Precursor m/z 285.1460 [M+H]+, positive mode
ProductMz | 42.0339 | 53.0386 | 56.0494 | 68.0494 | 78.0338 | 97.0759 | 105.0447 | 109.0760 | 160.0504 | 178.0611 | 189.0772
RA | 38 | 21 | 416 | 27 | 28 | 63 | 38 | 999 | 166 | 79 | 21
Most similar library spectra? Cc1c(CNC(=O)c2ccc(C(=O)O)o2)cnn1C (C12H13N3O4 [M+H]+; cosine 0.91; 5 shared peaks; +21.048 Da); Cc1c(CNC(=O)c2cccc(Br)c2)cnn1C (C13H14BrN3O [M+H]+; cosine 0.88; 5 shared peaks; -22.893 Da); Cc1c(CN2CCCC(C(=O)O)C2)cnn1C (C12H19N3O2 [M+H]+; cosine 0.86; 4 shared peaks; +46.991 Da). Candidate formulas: C11H25O6P (-0.5 ppm), C14H16N6O (+0.6 ppm), C12H25ClO5 (-1.2 ppm), C14H24N2S2 (+2.2 ppm); 12 CHNOPSFCl formulas within 5 ppm. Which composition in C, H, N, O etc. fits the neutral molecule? C14H16N6O. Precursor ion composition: C14H17N6O+. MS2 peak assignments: 160.0504 C8H6N3O+; 109.0760 C6H9N2+; 105.0447 C6H5N2+; 97.0759 C5H9N2+; 42.0339 C2H4N+. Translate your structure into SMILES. Cc1ccn2ncc(C(=O)NCc3cnn(C)c3C)c2n1. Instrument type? Orbitrap ID-X, MSn scans merged into one pseudo-MS2. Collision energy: stepped or merged NCE 15/20/40/60.
